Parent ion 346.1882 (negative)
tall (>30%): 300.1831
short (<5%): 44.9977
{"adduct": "[M+HCOO]-", "candidate_formulas": "C16H23N5O (-0.9 ppm), C8H25ClFN9 (-1.8 ppm), C11H23F4N5 (+3.4 ppm); 6 CHNOPSFCl formulas within 5 ppm", "formula": "C16H23N5O", "neutral_losses": "CH2O2 (formic acid from the adduct) to 300.1831", "name": "3-cyclohexyl-N-[1-(propan-2-yl)-1H-pyrazol-4-yl]-1H-pyrazole-5-carboxamide", "smiles": "CC(C)n1cc(NC(=O)c2cc(C3CCCCC3)[nH]n2)cn1", "instrument": "Orbitrap ID-X", "collision_energy": "NCE 15"}
